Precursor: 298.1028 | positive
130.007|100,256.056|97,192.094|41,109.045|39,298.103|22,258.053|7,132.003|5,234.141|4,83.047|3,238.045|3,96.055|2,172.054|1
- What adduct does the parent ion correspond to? [M+H]+
- What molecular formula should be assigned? C13H16FN3O2S
- What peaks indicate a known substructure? 109.045 = fluorobenzyl
- Molecular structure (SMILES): CC(C)n1nccc1NS(=O)(=O)Cc1cccc(F)c1
- Instrument: Bruker timsTOF Pro 2
- Which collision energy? 20 eV
- CCS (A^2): 162.4
